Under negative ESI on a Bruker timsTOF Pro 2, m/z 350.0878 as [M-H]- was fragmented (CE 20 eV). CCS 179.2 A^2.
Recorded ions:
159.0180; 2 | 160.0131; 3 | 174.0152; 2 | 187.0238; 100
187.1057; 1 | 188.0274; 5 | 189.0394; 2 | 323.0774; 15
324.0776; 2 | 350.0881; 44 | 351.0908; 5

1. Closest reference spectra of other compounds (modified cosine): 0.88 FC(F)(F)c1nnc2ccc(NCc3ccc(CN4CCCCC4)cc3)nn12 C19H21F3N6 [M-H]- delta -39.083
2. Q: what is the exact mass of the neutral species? 351.0943
3. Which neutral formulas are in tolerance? C12H21F4NO2S2 (+0.3 ppm), C15H12F3N5O2 (+2.2 ppm), C13H17N7OS2 (+4.2 ppm), C13H11F6N5 (+9.1 ppm), C16H18ClN3O4 (-10.0 ppm); 96 CHNOPSFCl formulas within 10 ppm
4. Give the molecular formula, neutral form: C15H12F3N5O2
5. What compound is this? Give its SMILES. COC(=O)c1ccc(CNc2ccc3nnc(C(F)(F)F)n3n2)cc1
